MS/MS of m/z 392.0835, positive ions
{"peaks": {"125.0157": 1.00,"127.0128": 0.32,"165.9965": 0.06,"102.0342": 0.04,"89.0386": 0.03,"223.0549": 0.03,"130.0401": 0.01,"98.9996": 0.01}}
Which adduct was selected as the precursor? [M+H]+. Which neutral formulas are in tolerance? C18H18ClN3O3S (+1.2 ppm), C8H18F5N5O3S2 (-2.3 ppm), C13H24ClFNO5PS (-5.9 ppm); 177 CHNOPSFCl formulas within 10 ppm. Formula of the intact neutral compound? C18H18ClN3O3S. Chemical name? N-[(4-chlorophenyl)methyl]-2-(N-ethyl-3-cyanobenzenesulfonamido)acetamide. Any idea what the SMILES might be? CCN(CC(=O)NCc1ccc(Cl)cc1)S(=O)(=O)c1cccc(C#N)c1. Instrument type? Bruker timsTOF Pro 2. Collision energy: 40 eV. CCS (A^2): 196.8.
